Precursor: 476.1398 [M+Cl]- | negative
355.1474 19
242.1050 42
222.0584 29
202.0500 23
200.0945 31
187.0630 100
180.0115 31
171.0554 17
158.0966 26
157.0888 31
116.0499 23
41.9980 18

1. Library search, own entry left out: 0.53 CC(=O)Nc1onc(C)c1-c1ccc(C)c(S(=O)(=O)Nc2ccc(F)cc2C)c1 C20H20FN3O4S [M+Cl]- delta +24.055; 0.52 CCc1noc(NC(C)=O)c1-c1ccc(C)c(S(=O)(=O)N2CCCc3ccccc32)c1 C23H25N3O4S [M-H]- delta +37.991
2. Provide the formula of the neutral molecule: C23H27N3O4S
3. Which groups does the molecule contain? amide; aniline nitrogen; sulfonamide; benzene ring
4. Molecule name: N-(3-ETHYL-4-{4-METHYL-3-[(2,4,6-TRIMETHYLPHENYL)SULFAMOYL]PHENYL}-1,2-OXAZOL-5-YL)ACETAMIDE
5. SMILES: c1(-c2ccc(C)c(S(=O)(=O)Nc3c(C)cc(C)cc3C)c2)c(CC)noc1NC(C)=O
6. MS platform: Orbitrap ID-X
7. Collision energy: NCE 60%
